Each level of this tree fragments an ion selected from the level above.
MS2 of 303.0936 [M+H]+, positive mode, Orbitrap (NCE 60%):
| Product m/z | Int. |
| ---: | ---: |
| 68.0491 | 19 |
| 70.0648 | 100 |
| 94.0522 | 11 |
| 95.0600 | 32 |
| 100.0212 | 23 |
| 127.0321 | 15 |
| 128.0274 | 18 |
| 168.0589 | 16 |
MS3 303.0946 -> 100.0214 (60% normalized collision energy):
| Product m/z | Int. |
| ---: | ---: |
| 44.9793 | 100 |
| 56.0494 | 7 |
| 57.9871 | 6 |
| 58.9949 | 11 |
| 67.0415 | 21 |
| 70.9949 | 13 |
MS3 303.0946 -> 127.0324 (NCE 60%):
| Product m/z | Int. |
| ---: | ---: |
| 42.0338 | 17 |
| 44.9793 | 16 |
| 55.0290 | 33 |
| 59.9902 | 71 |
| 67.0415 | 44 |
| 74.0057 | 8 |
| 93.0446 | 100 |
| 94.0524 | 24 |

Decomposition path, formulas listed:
C11H19N4O2S2+ -(C7H13N3O2S)-> C4H6NS+
C11H19N4O2S2+ -(C6H12N2O2S)-> C5H7N2S+
- Molecular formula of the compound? C11H18N4O2S2
- Write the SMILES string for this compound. Cc1nsc(N2CCC(N(C)S(=O)(=O)C3CC3)C2)n1
